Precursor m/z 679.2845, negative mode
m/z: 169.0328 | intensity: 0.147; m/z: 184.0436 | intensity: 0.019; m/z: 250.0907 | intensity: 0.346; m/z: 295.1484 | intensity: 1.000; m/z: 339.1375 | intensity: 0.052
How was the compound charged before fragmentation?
[2M-H]-
Candidate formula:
C16H24N2O4S
Which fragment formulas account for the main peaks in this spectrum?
339.1375 C16H23N2O4S-; 295.1484 C15H23N2O2S-; 250.0907 C13H16NO2S-; 169.0328 C8H9O2S-
Detected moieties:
carboxylic acid; tertiary amine; sulfonamide; benzene ring; piperidine
Resolved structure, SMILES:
c1c(S(=O)(=O)N2CC(C(=O)O)CC(N(C)C)C2)ccc(C)c1C
Instrument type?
Bruker timsTOF Pro 2
CE:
60 eV
Collision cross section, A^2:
245.8
